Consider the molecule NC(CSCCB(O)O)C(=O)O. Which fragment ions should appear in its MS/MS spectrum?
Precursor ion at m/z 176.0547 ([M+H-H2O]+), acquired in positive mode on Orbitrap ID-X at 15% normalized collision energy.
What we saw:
58.995[22] C2H3S+
86.990[34] C3H3OS+
102.018[4]
107.000[47]
130.049[8] C4H9BNOS+
146.007[11]
159.028[100] C5H8BO3S+
176.055[10] C5H11BNO3S+
